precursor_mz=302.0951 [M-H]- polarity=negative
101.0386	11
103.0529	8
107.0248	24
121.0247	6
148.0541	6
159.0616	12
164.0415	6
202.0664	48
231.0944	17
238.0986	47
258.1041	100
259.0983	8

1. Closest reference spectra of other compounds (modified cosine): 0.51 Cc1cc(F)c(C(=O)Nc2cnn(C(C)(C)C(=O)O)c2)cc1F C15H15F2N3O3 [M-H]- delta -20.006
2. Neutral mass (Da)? 303.1019
3. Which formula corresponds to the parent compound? C15H14FN3O3
4. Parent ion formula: C15H13FN3O3-
5. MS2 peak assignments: 259.0983 C13H13N3O3-, 238.0986 C14H12N3O-, 107.0248 C5H3N2O-, 101.0386 C8H5-
6. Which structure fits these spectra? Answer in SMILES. Cn1cc(C(=O)N2CCc3cc(F)c(C(=O)O)cc3C2)cn1
7. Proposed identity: 6-fluoro-2-(1-methyl-1H-pyrazole-4-carbonyl)-1,2,3,4-tetrahydroisoquinoline-7-carboxylic acid
8. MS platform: Bruker timsTOF Pro 2
9. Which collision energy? 20/40/60 eV combined
10. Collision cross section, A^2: 187.3
